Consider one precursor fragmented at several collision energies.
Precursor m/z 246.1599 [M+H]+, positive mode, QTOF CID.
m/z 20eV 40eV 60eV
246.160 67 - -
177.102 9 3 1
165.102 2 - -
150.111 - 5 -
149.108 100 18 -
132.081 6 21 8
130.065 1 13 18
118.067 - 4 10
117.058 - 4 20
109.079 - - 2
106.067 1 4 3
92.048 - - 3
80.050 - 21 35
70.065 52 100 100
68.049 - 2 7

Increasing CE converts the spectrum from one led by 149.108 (C9H13N2+) to one led by 70.065 (C4H8N+).
Fragments: 149.108 C9H13N2+, 132.081 C9H10N+, 130.065 C9H8N+, 118.067 C8H8N+, 117.058 C8H7N+, 80.050 C5H6N+, 70.065 C4H8N+
Formula: C14H19N3O
Smiles: O=C(C1CCCN1)N1CCCC1c1cccnc1
Name: 3-{1-[(2S)-pyrrolidine-2-carbonyl]pyrrolidin-2-yl}pyridine
